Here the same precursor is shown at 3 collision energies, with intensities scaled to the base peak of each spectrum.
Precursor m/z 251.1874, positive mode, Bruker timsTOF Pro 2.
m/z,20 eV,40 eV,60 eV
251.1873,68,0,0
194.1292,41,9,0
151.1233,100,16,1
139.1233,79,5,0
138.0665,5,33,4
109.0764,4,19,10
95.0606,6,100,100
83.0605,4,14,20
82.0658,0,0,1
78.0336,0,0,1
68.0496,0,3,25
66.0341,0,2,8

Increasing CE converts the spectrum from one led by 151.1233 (C9H15N2+) to one led by 95.0606 (C5H7N2+).
Precursor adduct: [M+H]+. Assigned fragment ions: 194.1292 C10H16N3O+, 151.1233 C9H15N2+, 139.1233 C8H15N2+, 138.0665 C6H8N3O+, 109.0764 C6H9N2+, 95.0606 C5H7N2+, 83.0605 C4H7N2+, 68.0496 C4H6N+. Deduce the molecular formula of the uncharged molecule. C13H22N4O. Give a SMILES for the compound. CCCCn1cc(CNC(=O)NC2CC2)c(C)n1.
